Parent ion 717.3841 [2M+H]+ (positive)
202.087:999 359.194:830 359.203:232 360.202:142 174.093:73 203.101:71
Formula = C20H26N2O4
Fragments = 202.087 C12H12NO2+; 174.093 C11H12NO+
Smiles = c1(C(=O)N2CCCC2C(=O)N2CCOC3(CCOCC3)C2)ccccc1
Instrument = Bruker timsTOF Pro 2
Collision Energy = 20 eV
Ccs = 260.6
